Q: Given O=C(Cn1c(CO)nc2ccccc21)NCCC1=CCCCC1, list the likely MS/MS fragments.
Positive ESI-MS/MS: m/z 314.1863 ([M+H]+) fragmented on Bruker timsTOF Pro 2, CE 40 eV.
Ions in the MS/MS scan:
abundant [over 30%]: 109.102 [C8H13+], 131.061 [C8H7N2+], 145.077 [C9H9N2+], 172.088 [C10H10N3+], 188.083 [C10H10N3O+], 296.177 [C18H22N3O+]
less abundant [5 to 30%]: 79.056 [C6H7+], 81.071 [C6H9+], 91.055 [C7H7+], 107.086 [C8H11+], 119.061 [C7H7N2+], 124.113 [C8H14N+], 133.076 [C8H9N2+], 149.072 [C8H9N2O+], 189.067 [C10H9N2O2+], 190.098 [C10H12N3O+], 202.098 [C11H12N3O+], 218.093 [C11H12N3O2+], 239.155
Collision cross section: 179.9
